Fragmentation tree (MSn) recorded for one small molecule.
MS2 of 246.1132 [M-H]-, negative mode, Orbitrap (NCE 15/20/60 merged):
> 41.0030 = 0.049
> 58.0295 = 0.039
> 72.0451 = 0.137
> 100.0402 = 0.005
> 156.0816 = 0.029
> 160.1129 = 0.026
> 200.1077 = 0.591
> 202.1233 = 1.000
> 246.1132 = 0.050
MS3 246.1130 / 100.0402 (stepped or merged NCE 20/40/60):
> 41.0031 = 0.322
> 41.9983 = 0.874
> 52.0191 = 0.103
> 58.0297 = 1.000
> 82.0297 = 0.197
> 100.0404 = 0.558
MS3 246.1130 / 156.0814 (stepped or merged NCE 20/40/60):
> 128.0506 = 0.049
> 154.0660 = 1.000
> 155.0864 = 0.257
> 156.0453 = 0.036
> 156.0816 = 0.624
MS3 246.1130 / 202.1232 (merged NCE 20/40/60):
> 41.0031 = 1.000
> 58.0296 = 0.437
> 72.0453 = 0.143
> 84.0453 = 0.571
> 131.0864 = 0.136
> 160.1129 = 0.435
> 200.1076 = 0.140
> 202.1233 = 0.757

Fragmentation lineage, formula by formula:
C14H16NO3-, minus C3H6O3 gives C11H10N-
C14H16NO3-, minus CO2 gives C13H16NO-
Which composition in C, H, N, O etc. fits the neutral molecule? C14H17NO3. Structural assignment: CC(=O)N1CCC(C(=O)O)(c2ccccc2)CC1.
